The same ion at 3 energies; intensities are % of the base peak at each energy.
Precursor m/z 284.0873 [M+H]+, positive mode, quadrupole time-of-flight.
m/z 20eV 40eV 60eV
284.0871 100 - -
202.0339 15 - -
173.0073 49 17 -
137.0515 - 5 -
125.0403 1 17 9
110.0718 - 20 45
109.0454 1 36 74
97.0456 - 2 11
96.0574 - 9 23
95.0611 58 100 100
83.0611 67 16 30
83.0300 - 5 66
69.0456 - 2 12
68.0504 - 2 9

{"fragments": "202.0339 C8H9FNO2S+, 173.0073 C7H6FO2S+, 110.0718 C5H8N3+, 109.0454 C7H6F+, 97.0456 C6H6F+, 83.0611 C4H7N2+, 69.0456 C3H5N2+", "formula": "C12H14FN3O2S", "smiles": "Cc1ccc(S(=O)(=O)NCc2cnn(C)c2)c(F)c1"}
